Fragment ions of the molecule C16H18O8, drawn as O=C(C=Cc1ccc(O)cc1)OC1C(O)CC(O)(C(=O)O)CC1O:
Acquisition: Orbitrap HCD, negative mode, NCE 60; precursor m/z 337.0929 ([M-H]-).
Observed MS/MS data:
#m/e,rel. int.,Ion
93.034,100,C6H5O-
119.050,42,C8H7O-
173.045,24,C7H9O5-
67.019,19,C4H3O-
111.045,11,C6H7O2-
71.013,7,C3H3O2-
59.013,7,C2H3O2-
137.024,6,C7H5O3-
69.034,5,C4H5O-
163.040,5,C9H7O3-
85.029,4,C4H5O2-
83.050,4,C5H7O-
